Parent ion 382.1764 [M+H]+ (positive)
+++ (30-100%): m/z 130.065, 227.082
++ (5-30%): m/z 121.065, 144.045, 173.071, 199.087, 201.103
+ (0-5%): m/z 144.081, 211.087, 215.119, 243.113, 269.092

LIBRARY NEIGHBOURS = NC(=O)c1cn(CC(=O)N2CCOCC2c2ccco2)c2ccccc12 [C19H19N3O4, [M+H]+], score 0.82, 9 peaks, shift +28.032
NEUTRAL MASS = 381.1689
CANDIDATE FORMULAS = C21H23N3O4 (+0.7 ppm), C14H25F6N3S (+4.7 ppm), C19H20FN7O (-5.8 ppm); 78 CHNOPSFCl formulas within 10 ppm
FORMULA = C21H23N3O4
PRECURSOR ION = C21H24N3O4+
FRAGMENTS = 227.082 C13H11N2O2+, 215.119 C13H15N2O+, 201.103 C12H13N2O+, 199.087 C12H11N2O+, 173.071 C10H9N2O+, 144.045 C9H6NO+, 130.065 C9H8N+, 121.065 C8H9O+
SMILES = CCc1ccc(C2COCCN2C(=O)Cn2cc(C(N)=O)c3ccccc32)o1
INSTRUMENT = Bruker timsTOF Pro 2
COLLISION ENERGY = 40 eV
CCS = 194.3
